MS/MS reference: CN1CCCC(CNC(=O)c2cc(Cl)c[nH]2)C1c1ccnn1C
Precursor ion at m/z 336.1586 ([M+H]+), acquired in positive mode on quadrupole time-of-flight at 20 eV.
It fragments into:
30-100%: 110.097 / 178.134 / 180.150 / 192.150 / 305.117 / 336.159
